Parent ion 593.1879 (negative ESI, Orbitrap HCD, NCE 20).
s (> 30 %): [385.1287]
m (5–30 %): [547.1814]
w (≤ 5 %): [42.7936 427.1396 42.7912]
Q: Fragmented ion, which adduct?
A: [M+HCOO]-
Q: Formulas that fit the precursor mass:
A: C27H32O12 (+0.6 ppm), C23H33N8O2PS2 (-1.6 ppm), C14H34Cl2F3N10O3P (+2.7 ppm), C29H24N8O4 (-4.3 ppm); 283 CHNOPSFCl formulas within 5 ppm
Q: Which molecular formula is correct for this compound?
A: C27H32O12
Q: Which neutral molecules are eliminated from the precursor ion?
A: CH2O2 (formic acid from the adduct) to 547.1814
Q: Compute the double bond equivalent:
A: 12
Q: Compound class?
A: Flavonoids
Q: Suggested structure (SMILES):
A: C1(O)C(CO)OC(Oc2cc(O)c3c(=O)c(O)c(-c4ccc(OC)cc4)oc3c2CCC(C)(C)O)C(O)C1O
Q: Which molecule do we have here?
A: Maohuoside A
